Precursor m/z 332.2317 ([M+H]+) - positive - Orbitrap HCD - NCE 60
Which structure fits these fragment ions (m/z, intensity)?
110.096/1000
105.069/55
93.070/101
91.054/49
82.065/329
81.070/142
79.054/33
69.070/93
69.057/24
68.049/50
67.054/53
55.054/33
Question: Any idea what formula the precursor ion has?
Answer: C19H30N3O2+
Question: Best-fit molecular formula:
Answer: C19H29N3O2
Question: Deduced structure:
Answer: CCOCc1ccc(CNC(=O)CNC2CCNC23CCC3)cc1
